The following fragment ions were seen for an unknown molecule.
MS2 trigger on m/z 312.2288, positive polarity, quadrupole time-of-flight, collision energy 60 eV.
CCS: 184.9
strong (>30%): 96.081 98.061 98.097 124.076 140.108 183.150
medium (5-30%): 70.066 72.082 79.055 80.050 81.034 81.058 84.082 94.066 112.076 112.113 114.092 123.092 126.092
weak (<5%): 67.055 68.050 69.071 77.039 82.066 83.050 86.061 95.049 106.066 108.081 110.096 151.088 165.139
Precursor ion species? [M+H]+. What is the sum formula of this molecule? C16H29N3O3. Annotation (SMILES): CCCNC(=O)C1CCCN(CC(=O)NC2CCOCC2)C1.
